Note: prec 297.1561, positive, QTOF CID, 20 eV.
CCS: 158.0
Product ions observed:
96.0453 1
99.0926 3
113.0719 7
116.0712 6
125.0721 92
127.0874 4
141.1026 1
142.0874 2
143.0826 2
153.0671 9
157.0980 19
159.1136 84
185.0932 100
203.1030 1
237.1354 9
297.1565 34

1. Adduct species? [M+H]+
2. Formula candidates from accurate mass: C13H26ClFN2S (-0.3 ppm), C13H20N4O4 (+1.2 ppm), C11H25N2O5P (-4.3 ppm), C11H17FN8O (-7.1 ppm), C13H20F4N2O (-7.9 ppm); 20 CHNOPSFCl formulas within 10 ppm
3. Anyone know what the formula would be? C13H20N4O4
4. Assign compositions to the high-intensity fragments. 185.0932 C8H13N2O3+; 159.1136 C7H15N2O2+; 157.0980 C7H13N2O2+; 153.0671 C7H9N2O2+; 125.0721 C6H9N2O+
5. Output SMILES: COCC(=O)N1CCN(C(=O)NCc2cc(C)no2)CC1
